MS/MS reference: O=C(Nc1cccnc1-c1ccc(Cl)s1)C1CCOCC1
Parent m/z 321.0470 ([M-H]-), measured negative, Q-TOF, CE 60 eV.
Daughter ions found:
81.975[6]
94.982[5]
141.046[53] (C9H5N2-)
167.061[4]
172.010[100] (C9H4N2S-)
173.018[79] (C9H5N2S-)
180.069[3]
CCS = 181.1
